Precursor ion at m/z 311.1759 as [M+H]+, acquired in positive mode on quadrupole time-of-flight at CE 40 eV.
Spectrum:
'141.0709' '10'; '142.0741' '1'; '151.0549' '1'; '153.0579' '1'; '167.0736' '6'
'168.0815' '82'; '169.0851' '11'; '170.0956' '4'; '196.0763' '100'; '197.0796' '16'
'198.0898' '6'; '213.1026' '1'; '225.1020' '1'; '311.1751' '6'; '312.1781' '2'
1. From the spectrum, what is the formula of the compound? C19H22N2O2
2. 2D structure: Cc1nc(-c2ccccc2)ccc1C(=O)NCCC1CCCO1
